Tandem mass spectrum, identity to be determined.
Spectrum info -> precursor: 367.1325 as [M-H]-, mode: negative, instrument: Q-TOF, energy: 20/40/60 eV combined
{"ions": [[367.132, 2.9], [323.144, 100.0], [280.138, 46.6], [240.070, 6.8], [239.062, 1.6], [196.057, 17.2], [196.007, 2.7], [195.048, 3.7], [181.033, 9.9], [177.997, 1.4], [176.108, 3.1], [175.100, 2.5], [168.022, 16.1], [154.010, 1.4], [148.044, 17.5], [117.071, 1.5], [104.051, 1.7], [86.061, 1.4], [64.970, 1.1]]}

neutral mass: 368.1406
precursor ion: C17H23N2O5S-
fragments: 323.144 C16H23N2O3S-, 240.070 C11H14NO3S-, 196.057 C10H12O2S-, 195.048 C10H11O2S-, 181.033 C9H9O2S-, 176.108 C11H14NO-, 148.044 C5H10NO2S-
neutral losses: CO2 (carbon dioxide) to 323.144
formula: C17H24N2O5S
rdbe: 7
groups: carboxylic acid, amide, sulfonamide, benzene ring, piperidine
smiles: CC(C)(C(=O)O)C(=O)NCc1cccc(S(=O)(=O)N2CCCCC2)c1
